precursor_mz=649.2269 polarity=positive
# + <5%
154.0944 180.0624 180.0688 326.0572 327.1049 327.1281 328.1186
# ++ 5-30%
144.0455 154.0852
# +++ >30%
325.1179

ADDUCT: [2M+H]+
FORMULA: C16H15F3N2O2
SMILES: C1CCC(C(F)(F)F)CN1C(=O)c1cc(-c2ccccc2)no1
NAME: 1-(3-phenyl-1,2-oxazole-5-carbonyl)-3-(trifluoromethyl)piperidine
INSTRUMENT: Bruker timsTOF Pro 2
COLLISION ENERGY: 40 eV
CCS: 238.0
